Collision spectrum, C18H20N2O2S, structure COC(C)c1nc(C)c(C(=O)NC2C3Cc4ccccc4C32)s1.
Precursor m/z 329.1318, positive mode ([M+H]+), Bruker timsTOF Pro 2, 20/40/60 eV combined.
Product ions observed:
115.055 (300, C9H7+), 117.071 (695, C9H9+), 126.038 (916, C6H8NS+), 127.050 (298), 128.061 (288, C10H8+), 129.070 (333, C10H9+), 144.081 (999, C10H10N+), 181.043 (608, C8H9N2OS+), 254.100 (537), 256.079 (301), 269.111 (778, C16H17N2S+), 297.106 (372, C17H17N2OS+)
CCS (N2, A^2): 181.4
